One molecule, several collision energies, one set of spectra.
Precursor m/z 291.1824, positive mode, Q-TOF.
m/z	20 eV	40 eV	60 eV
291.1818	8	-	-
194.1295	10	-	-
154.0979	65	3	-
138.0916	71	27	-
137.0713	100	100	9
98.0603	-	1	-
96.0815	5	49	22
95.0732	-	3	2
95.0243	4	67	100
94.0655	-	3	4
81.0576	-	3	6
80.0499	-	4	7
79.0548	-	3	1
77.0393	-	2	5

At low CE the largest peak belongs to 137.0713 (C7H9N2O+); by high CE, 95.0243 (C4H3N2O+) is largest.
How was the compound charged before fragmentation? [M+H]+. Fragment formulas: 194.1295 C10H16N3O+, 154.0979 C7H12N3O+, 138.0916 C8H12NO+, 137.0713 C7H9N2O+, 96.0815 C6H10N+, 95.0243 C4H3N2O+. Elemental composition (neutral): C15H22N4O2. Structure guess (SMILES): C(C)(C)n1ccc(C(=O)NC(C)(C)c2c(C)noc2C)n1.
